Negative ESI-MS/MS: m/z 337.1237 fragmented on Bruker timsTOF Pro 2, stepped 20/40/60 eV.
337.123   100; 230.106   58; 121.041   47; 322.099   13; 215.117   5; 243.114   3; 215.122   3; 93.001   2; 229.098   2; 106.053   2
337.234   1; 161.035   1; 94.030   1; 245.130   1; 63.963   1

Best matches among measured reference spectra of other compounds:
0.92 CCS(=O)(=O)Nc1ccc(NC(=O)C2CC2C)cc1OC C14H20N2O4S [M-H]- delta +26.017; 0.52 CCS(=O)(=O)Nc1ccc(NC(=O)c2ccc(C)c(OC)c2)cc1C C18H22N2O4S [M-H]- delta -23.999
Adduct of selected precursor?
[M-H]-
Formula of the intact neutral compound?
C16H22N2O4S
Which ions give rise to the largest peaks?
322.099 C15H18N2O4S-; 243.114 C14H15N2O2-; 230.106 C13H14N2O2-
Functional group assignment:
amide; methoxy; aniline nitrogen; sulfonamide; benzene ring
Compound:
2-(cyclopent-2-en-1-yl)-N-(4-ethanesulfonamido-3-methoxyphenyl)acetamide
Inferred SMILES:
CCS(=O)(=O)Nc1ccc(NC(=O)CC2C=CCC2)cc1OC
